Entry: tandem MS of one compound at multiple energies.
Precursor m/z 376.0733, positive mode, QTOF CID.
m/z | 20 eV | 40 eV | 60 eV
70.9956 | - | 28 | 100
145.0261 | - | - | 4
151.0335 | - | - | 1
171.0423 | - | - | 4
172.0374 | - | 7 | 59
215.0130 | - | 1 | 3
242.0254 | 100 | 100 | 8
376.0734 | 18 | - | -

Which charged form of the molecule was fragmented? [M+H]+
List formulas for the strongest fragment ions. 242.0254 C11H7F3NS+
Determine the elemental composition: C18H12F3N3OS
Structure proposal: c1(Cn2ccc(C)c(C#N)c2=O)csc(-c2ccc(C(F)(F)F)cc2)n1
